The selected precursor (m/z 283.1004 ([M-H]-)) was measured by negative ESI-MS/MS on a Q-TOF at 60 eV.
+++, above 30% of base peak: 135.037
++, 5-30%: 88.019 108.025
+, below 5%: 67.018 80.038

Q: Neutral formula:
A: C15H13FN4O
Q: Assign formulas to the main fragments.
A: 135.037 C7H4FN2-; 108.025 C6H3FN-; 88.019 C6H2N-; 80.038 C4H4N2-; 67.018 C4H3O-
Q: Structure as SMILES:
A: N#Cc1cc(NC(=O)C2CCn3ccnc3C2)ccc1F
